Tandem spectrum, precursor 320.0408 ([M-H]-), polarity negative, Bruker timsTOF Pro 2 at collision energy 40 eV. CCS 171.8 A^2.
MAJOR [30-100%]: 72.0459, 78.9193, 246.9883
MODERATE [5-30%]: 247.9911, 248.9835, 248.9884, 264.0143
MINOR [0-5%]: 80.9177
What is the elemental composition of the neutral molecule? C14H16BrN3O
Annotation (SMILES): n1c(-c2ccc(Br)cc2)c[nH]c1C(C)NC(=O)CC
